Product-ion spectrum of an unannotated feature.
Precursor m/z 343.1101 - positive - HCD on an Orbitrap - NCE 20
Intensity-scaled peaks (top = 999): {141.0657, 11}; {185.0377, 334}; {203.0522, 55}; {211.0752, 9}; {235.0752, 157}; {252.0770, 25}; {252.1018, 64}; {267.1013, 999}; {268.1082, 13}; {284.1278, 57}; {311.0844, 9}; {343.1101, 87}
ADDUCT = [M+H]+
NEUTRAL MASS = 342.1038
PRECURSOR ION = C18H19N2O3S+
FRAGMENTS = 267.1013 C17H15O3+; 235.0752 C16H11O2+; 185.0377 C7H9N2O2S+
FORMULA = C18H18N2O3S
GROUPS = ester, methoxy, benzene ring
SMILES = COC(=O)C1=C(C)NC(=S)NC1c1ccc(OC)c2ccccc12
